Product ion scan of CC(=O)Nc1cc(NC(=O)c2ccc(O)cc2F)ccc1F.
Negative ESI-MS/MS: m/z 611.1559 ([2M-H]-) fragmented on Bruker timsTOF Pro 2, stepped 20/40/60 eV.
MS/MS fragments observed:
strong (>30%): 305.0738 [C15H11F2N2O3-]
medium (5-30%): 111.0252 [C6H4FO-]
weak (<5%): 173.0354 [C9H5N2O2-]
